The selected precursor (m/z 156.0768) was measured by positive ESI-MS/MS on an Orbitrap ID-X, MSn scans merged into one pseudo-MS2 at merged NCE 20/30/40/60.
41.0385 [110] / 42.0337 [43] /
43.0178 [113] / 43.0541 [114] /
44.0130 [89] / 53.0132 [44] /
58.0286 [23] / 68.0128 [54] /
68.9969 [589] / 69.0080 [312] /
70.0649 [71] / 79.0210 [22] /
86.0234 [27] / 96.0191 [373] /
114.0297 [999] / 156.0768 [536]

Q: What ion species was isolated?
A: [M+H]+
Q: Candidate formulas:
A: C6H9N3O2 (+0.3 ppm)
Q: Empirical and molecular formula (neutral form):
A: C6H9N3O2
Q: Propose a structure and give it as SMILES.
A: c1(C(=O)O)cn(C(C)C)nn1
